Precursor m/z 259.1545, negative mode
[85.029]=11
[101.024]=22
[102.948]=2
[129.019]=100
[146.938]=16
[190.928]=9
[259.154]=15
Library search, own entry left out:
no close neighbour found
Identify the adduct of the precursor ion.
[M-H]-
Exact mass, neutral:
260.1624
Which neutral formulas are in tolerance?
C7H17FN10 (-1.5 ppm), C13H24O5 (-2.3 ppm), C9H20F4N4 (-2.4 ppm), C14H25FOS (+2.9 ppm)
Which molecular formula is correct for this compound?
C13H24O5
Which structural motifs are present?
carboxylic acid; ester; alcohol; long alkyl chain
Identify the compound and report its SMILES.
C(CC)CCCCCOC(=O)C(O)CCC(=O)O
MS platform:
Orbitrap ID-X
Which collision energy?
15% (normalized)
